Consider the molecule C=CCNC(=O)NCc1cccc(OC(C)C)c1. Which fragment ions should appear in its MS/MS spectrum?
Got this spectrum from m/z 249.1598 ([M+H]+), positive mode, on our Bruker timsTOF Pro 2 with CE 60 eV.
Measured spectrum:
MAJOR (above 30% of base peak):
77.039 [C6H5+] 107.050 [C7H7O+]
MODERATE (5-30%):
79.055 [C6H7+]
MINOR (below 5%):
81.034
Ion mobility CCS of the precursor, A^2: 161.9
